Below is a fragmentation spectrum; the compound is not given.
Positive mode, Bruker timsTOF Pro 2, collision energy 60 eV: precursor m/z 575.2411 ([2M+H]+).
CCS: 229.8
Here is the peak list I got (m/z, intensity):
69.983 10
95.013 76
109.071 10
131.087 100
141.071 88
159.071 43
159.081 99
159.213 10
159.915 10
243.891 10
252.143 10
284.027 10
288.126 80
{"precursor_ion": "C32H35N2O8+", "fragments": "288.126 C16H18NO4+; 159.081 C11H11O+; 159.071 C10H9NO+; 141.071 C11H9+; 131.087 C10H11+; 95.013 C5H3O2+", "formula": "C16H17NO4", "smiles": "COc1cccc(C2CC(O)CN2C(=O)c2ccoc2)c1"}
